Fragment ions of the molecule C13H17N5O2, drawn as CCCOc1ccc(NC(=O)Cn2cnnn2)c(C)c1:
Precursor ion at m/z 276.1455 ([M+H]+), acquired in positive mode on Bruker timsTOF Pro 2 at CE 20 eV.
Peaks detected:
"m/z (Th)","I(rel)","Annotation"
"149.0718","25",""
"149.0957","10","C10H13O+"
"164.0709","44","C9H10NO2+"
"191.1177","100",""
"220.1450","56",""
"248.1407","62",""
Ion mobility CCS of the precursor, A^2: 176.3
